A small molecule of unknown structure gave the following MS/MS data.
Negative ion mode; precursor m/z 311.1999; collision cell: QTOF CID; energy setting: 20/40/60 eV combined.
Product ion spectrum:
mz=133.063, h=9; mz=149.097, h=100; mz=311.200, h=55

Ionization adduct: [M-H-H2O]-
Top-ranked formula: C17H26N6O
Structure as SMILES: OCCn1nc(C)c(CNC2CCN(c3ncccn3)CC2)c1C
